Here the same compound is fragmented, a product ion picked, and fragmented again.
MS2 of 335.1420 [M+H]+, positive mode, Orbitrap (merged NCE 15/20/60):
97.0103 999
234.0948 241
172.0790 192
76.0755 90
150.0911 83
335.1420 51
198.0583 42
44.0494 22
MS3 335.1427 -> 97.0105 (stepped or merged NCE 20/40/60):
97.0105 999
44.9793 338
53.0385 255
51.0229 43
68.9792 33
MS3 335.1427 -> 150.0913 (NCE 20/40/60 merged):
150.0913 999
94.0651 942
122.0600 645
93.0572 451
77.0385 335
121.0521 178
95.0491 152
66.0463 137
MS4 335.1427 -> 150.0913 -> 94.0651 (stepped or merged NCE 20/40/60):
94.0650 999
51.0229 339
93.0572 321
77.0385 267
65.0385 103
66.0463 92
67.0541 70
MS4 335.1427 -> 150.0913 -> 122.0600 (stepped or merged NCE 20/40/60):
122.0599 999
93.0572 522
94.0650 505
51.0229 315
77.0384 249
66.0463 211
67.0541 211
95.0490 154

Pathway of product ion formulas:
C17H23N2O3S+ -(C12H18N2O3)-> C5H5S+
FORMULA	C17H22N2O3S
SMILES	CCOc1ccccc1NC(=O)N(CCOC)Cc1ccsc1
